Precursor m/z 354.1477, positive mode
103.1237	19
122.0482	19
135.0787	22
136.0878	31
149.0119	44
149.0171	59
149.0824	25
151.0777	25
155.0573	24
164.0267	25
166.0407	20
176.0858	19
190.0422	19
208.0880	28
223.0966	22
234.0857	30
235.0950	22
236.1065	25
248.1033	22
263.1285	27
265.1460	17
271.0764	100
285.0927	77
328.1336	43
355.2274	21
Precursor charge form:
[M+H]+
Formula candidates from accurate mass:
C16H23N3O4S (-1.4 ppm), C10H24N7O3PS (+1.5 ppm), C11H23F4N3O3S (+2.3 ppm), C9H20F5N7S (-4.8 ppm), C11H20F5N3O4 (+8.6 ppm); 65 CHNOPSFCl formulas within 10 ppm
Q: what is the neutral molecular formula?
C16H23N3O4S
State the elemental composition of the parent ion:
C16H24N3O4S+
Which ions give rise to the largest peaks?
328.1336 C14H22N3O4S+; 236.1065 C8H18N3O3S+; 136.0878 C7H10N3+; 122.0482 C6H6N2O+
Name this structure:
1-{2-[N-(2-methylphenyl)methanesulfonamido]acetyl}piperidine-4-carboxamide
In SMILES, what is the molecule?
C1CC(C(N)=O)CCN1C(=O)CN(c1ccccc1C)S(C)(=O)=O
Instrument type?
Bruker timsTOF Pro 2
Collision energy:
stepped 20/40/60 eV
Collision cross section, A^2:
266.9
